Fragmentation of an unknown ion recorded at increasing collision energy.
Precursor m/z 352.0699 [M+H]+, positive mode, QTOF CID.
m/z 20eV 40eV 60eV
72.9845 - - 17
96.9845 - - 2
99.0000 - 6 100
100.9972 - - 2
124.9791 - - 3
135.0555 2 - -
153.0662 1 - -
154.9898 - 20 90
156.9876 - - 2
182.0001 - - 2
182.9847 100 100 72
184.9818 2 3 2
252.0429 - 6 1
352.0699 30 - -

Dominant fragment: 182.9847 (C8H4ClO3+) at low energy, 99.0000 (C5H4Cl+) at high energy.
For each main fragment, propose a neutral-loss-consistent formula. 182.9847 C8H4ClO3+; 154.9898 C7H4ClO2+; 99.0000 C5H4Cl+. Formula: C15H14ClN3O5. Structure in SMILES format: C1(Oc2cn[nH]c2)COCC1NC(=O)c1cc(Cl)c2c(c1)OCO2.
